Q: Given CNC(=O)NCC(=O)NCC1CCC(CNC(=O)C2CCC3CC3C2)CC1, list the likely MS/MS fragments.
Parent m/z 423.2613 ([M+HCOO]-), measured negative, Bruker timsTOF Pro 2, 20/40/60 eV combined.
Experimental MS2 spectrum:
    (138.0921,8)
    (181.1346,2)
    (246.1866,3)
    (320.2357,100)
    (346.2152,12)
    (377.2575,93)
    (423.2628,86)
Collision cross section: 204.8
